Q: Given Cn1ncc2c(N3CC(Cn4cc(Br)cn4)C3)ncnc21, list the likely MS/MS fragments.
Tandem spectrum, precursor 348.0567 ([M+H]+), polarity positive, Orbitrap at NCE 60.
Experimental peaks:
productMz = [70.065, 80.049, 92.049, 93.057, 105.045, 119.060, 120.068, 133.051, 151.061, 158.955, 162.077, 174.078, 186.078, 187.085, 198.987, 200.093, 202.109]
y = [11, 2, 2, 5, 2, 16, 7, 10, 3, 10, 85, 3, 2, 7, 14, 2, 100]
